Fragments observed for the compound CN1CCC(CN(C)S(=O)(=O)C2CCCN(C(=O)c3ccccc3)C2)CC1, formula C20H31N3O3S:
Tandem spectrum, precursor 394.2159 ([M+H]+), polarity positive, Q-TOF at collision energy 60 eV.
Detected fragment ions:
mass | Abundance | ion
77.039 | 0.35 | C6H5+
98.097 | 0.04 | C6H12N+
105.034 | 1.00 | C7H5O+
110.097 | 0.02 | C7H12N+
112.113 | 0.18 | C7H14N+
188.108 | 0.03 | C12H14NO+
